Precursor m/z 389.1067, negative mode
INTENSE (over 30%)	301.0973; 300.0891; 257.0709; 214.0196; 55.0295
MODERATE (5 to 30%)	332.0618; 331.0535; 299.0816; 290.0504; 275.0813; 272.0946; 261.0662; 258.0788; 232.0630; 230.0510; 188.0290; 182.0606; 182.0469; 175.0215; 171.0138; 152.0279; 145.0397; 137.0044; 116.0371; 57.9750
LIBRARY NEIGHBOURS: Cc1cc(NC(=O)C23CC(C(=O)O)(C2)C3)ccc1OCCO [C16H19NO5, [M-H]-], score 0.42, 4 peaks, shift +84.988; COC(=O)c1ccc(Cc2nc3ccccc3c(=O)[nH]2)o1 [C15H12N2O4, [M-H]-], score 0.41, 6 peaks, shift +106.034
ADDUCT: [M-H]-
NEUTRAL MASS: 390.1150
FORMULA: C21H18N4O2S
FRAGMENTS: 331.0535 C19H11N2O2S-, 261.0662 C16H9N2O2-, 232.0630 C15H8N2O-, 145.0397 C8H5N2O-, 116.0371 C7H4N2-
SMILES: c12ccccc1nc(-c1sc(NC)nc1C)n(-c1ccc(C(C)=O)cc1)c2=O
INSTRUMENT: Orbitrap ID-X
COLLISION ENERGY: 60% (normalized)
